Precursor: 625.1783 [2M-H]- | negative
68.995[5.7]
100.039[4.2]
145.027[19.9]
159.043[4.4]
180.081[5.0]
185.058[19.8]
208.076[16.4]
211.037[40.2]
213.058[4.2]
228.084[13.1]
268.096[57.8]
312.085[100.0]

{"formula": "C15H14F3NO3", "fragments": "312.085 C15H13F3NO3-, 268.096 C14H13F3NO-, 228.084 C14H11FNO-, 145.027 C7H4F3-, 68.995 CF3-", "groups": "carboxylic acid, amide, benzene ring, trifluoromethyl", "smiles": "O=C(NC1(C(=O)O)CC1)C1CC1c1ccccc1C(F)(F)F", "instrument": "Bruker timsTOF Pro 2", "collision_energy": "60 eV", "ccs": "231.5"}
